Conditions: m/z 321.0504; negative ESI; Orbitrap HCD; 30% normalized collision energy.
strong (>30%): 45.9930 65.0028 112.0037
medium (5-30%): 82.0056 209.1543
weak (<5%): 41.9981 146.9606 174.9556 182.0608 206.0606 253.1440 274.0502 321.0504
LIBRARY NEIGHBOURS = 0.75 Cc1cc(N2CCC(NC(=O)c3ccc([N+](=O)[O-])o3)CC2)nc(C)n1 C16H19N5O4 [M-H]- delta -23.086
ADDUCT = [M-H]-
CANDIDATE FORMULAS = C10H12F6N2OS (+0.7 ppm), C11H15ClN2O7 (+2.8 ppm), C17H10N2O5 (-4.0 ppm); 50 CHNOPSFCl formulas within 5 ppm
FORMULA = C17H10N2O5
FRAGMENTS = 112.0037 C4H2NO3-, 65.0028 C4HO-, 45.9930 NO2-
SMILES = O=C(Nc1ccc2c(c1)oc1ccccc12)c1ccc([N+](=O)[O-])o1
